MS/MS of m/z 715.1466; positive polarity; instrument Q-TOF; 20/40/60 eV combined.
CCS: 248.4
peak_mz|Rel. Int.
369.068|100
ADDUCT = [2M+Na]+
NEUTRAL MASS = 346.0787
FORMULA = C17H15FN2O3S
RDBE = 11
